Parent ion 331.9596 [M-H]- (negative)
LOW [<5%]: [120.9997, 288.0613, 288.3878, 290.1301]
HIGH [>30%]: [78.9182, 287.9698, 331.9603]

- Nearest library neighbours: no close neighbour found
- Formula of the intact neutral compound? C11H12BrNO4S
- Inferred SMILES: O=C(O)C1CCN(S(=O)(=O)c2ccccc2Br)C1
- Compound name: 1-(2-bromobenzenesulfonyl)pyrrolidine-3-carboxylic acid
- Instrument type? Bruker timsTOF Pro 2
- Collision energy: stepped 20/40/60 eV
- CCS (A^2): 221.3
